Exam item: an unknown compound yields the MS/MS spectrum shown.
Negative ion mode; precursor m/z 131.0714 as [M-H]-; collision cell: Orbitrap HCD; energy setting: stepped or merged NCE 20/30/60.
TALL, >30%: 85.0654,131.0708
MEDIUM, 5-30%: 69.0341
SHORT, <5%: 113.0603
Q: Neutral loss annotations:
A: H2O (water) to 113.0603; CH2O2 (formic acid (or H2O + CO)) to 85.0654
Q: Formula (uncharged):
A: C6H12O3
Q: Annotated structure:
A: C(C)(C)CC(O)C(=O)O
Q: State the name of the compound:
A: (R)-2-Hydroxy-4-methylpentanoic acid
